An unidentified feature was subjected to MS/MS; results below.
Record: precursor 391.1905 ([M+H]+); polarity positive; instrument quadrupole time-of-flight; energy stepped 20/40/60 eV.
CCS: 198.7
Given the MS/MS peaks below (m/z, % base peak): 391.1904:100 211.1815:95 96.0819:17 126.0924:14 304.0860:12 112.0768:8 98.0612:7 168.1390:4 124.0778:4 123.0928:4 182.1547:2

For [M+H]+ the neutral molecule weighs 391.1905 - 1.0073 = 390.1832.
Accurate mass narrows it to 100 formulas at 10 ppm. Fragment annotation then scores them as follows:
C18H32ClN2O3P -1.8 ppm, 100%
C19H32Cl2N2O2 -2.2 ppm, 100%
C20H27ClN4O2 +2.5 ppm, 100%
C19H27N4O3P +2.9 ppm, 100%
Both C20H27ClN4O2 and C19H32Cl2N2O2 annotate the same product ions, yet the formula is C20H27ClN4O2 (+2.5 ppm, RDBE 9).
With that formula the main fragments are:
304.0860 C15H15ClN3O2+, loss of C5H13N
211.1815 C12H23N2O+, loss of C8H5ClN2O
168.1390 C10H18NO+, loss of C10H10ClN3O
126.0924 C7H12NO+, loss of C13H16ClN3O
112.0768 C6H10NO+, loss of C14H18ClN3O
98.0612 C5H8NO+, loss of C15H20ClN3O
96.0819 C6H10N+, loss of C14H18ClN3O2
Suggested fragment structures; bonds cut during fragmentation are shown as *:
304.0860 *C(=O)C1CCN(Cc2nc3ccc(Cl)cc3c(=O)[nH]2)CC1
211.1815 *CN1CCC(C(=O)NC(C)C(C)C)CC1
112.0768 *C(=O)NC(C)C(C)C
96.0819 *CN1CCC(*)CC1
The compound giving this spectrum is 1-[(6-chloro-4-oxo-3,4-dihydroquinazolin-2-yl)methyl]-N-(3-methylbutan-2-yl)piperidine-4-carboxamide, C20H27ClN4O2, SMILES CC(C)C(C)NC(=O)C1CCN(Cc2nc3ccc(Cl)cc3c(=O)[nH]2)CC1.
